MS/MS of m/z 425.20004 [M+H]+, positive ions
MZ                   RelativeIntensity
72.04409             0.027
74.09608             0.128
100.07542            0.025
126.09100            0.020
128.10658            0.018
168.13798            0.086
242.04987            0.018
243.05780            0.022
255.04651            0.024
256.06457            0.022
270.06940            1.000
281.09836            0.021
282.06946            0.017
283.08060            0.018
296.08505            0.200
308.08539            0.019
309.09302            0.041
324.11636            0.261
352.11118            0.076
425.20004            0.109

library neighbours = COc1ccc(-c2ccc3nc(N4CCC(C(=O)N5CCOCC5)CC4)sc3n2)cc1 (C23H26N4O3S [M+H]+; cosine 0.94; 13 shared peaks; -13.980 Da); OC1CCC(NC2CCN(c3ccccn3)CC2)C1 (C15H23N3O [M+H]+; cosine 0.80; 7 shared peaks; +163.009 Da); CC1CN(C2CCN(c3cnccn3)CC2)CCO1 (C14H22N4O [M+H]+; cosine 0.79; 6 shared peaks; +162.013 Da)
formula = C23H28N4O2S
precursor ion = C23H29N4O2S+
smiles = COc1cccc(-c2ccc3nc(N4CCC(C(=O)N(CC)CC)CC4)sc3n2)c1
name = N,N-DIETHYL-1-[5-(3-METHOXYPHENYL)-[1,3]THIAZOLO[5,4-B]PYRIDIN-2-YL]PIPERIDINE-4-CARBOXAMIDE
instrument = Orbitrap ID-X
collision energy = NCE 60
